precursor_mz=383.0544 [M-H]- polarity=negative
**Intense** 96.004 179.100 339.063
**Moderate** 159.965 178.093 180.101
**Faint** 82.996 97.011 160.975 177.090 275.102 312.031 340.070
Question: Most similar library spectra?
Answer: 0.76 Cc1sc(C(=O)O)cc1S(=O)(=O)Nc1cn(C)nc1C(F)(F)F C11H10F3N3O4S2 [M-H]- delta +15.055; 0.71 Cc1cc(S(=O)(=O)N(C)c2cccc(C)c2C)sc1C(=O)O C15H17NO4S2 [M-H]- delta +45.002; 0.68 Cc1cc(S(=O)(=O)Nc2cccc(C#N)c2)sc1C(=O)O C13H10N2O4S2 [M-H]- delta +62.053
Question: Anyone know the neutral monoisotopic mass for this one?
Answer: 384.0614
Question: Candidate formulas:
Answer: C16H17FN2O4S2 (+0.8 ppm), C16H17O9P (+1.7 ppm), C11H13Cl2F3N8 (+6.4 ppm), C13H21O9PS (-7.1 ppm); 207 CHNOPSFCl formulas within 10 ppm
Question: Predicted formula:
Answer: C16H17FN2O4S2
Question: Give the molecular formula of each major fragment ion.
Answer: 339.063 C15H16FN2O2S2-, 179.100 C10H12FN2-, 159.965 C5H4O2S2-, 96.004 C5H4S-
Question: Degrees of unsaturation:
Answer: 9
Question: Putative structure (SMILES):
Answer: Cc1sc(C(=O)O)cc1S(=O)(=O)Nc1cc(F)cc(N2CCCC2)c1
Question: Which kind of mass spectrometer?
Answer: Bruker timsTOF Pro 2
Question: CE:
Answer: 40 eV
Question: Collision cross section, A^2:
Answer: 184.5
